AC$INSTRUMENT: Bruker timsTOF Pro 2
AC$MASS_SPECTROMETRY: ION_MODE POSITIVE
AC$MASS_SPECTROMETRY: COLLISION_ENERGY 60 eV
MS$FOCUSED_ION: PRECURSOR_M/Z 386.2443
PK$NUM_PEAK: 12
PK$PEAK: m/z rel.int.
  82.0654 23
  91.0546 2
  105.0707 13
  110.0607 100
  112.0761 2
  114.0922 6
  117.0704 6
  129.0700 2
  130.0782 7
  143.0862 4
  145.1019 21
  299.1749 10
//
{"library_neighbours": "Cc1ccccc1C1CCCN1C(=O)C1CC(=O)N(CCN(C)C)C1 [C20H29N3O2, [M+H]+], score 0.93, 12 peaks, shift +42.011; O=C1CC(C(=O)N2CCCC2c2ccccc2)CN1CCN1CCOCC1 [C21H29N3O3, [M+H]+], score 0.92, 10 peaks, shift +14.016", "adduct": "[M+H]+", "neutral_mass": "385.2365", "formula": "C22H31N3O3", "fragments": "299.1749 C18H23N2O2+; 145.1019 C11H13+; 130.0782 C10H10+; 117.0704 C9H9+; 114.0922 C6H12NO+; 110.0607 C6H8NO+; 105.0707 C8H9+; 82.0654 C5H8N+", "neutral_losses": "C4H9NO (morpholine) to 299.1749", "rdbe": "9", "smiles": "Cc1ccccc1C1CCCN1C(=O)C1CC(=O)N(CCN2CCOCC2)C1"}
